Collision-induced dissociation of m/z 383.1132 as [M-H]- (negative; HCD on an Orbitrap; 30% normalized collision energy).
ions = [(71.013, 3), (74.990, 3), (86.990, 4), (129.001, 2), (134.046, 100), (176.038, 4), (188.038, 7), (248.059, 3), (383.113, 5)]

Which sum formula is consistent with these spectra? C14H20N6O5S
Enter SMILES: Nc1ncnc2c1ncn2C1OC(CSCCC(N)C(=O)O)C(O)C1O
Which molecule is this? S-adenosylhomocysteine
Producing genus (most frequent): Homo
